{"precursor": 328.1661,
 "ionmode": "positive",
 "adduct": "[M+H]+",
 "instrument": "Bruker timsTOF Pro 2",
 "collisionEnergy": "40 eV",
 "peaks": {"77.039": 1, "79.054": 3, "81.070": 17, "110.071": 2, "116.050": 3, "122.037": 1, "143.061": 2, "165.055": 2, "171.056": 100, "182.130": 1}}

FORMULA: C18H21N3O3
SMILES: COC(=O)C1CCC(NC(=O)c2cn(-c3ccccc3)cn2)CC1
